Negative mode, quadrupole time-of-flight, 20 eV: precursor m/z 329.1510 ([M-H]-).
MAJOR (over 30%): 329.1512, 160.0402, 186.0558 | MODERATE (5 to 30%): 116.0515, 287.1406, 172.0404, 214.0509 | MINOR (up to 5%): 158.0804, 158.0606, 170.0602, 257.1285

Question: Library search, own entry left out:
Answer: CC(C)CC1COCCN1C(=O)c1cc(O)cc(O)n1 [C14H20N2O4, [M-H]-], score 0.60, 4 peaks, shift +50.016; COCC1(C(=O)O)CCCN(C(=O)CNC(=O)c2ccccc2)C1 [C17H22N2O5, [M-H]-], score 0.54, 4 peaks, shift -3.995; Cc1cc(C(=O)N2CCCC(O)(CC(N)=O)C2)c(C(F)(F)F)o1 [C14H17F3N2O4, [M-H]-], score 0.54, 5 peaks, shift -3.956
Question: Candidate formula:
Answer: C18H22N2O4
Question: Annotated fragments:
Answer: 186.0558 C11H8NO2-; 160.0402 C9H6NO2-; 116.0515 C8H6N-
Question: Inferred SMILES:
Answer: CC1CN(C(=O)C(C)OC(=O)c2cc3ccccc3[nH]2)CC(C)O1
Question: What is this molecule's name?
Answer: 1-(2,6-dimethylmorpholin-4-yl)-1-oxopropan-2-yl 1H-indole-2-carboxylate
